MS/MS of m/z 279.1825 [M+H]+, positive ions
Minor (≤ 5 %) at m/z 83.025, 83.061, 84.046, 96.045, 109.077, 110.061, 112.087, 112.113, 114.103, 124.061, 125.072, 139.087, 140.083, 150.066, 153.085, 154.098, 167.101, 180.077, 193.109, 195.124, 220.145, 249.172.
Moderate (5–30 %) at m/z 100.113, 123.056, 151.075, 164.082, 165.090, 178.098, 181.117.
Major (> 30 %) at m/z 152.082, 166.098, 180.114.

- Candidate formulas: C13H27ClN2O2 (-3.2 ppm), C14H22N4O2 (+3.4 ppm), C14H30OS2 (+5.1 ppm), C9H23ClN8 (+6.5 ppm); 9 CHNOPSFCl formulas within 10 ppm
- Which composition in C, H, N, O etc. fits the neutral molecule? C14H22N4O2
- Product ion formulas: 193.109 C9H13N4O+; 180.114 C9H14N3O+; 178.098 C9H12N3O+; 166.098 C8H12N3O+; 164.082 C8H10N3O+; 152.082 C7H10N3O+; 123.056 C6H7N2O+; 100.113 C6H14N+
- Common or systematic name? 4-(4-methoxy-6-methylpyrimidin-2-yl)-1-(2-methylpropyl)piperazin-2-one
- Best-matching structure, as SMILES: COc1cc(C)nc(N2CCN(CC(C)C)C(=O)C2)n1
- Instrument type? Bruker timsTOF Pro 2
- Which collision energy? 40 eV
- Collision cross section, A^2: 170.1
